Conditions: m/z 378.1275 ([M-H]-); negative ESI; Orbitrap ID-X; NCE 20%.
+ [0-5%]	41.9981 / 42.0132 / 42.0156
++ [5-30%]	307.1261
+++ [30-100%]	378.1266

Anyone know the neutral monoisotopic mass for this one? 379.1354
Empirical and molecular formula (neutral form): C21H21N3O2S
Functional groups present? imide, primary amine, aniline nitrogen, thioether, benzene ring, piperidine
Translate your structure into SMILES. O=C1NC(=O)C(=Cc2cccc(-c3ccccc3)c2N2CCCC(N)C2)S1
